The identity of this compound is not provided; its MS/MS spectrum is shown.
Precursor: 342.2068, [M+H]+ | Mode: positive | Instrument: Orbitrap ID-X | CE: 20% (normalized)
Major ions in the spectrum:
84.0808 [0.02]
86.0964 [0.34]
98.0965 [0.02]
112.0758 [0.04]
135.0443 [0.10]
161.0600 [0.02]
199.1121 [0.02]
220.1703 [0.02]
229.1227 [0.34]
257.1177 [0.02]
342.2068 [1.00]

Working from [M+H]+: M = 342.2068 - 1.0073 = 341.1995 Da.
Got 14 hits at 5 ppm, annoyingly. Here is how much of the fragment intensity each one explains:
C12H29FN5O3P +0.9 ppm, 87%
C21H27NO3 +1.3 ppm, 100%
C11H25F2N7O3 +2.4 ppm, 87%
On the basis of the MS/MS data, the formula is C21H27NO3 (+1.3 ppm; 9 rings and double bonds).
Formulas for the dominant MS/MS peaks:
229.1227 C15H17O2+, loss of C6H11NO
135.0443 C8H7O2+, loss of C13H21NO
112.0758 C6H10NO+, loss of C15H18O2
86.0964 C5H12N+, loss of C16H16O3
For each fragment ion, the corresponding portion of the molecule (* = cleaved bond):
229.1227 *C=CCCCCC=Cc1ccc2c(c1)OCO2
112.0758 *C(=O)N1CCCCC1
86.0964 *N1CCCCC1
We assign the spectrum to Pipernonaline, formula C21H27NO3, SMILES O=C(C=CCCCCC=Cc1ccc2c(c1)OCO2)N1CCCCC1.
Which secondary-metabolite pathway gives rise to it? Alkaloids > Lysine alkaloids
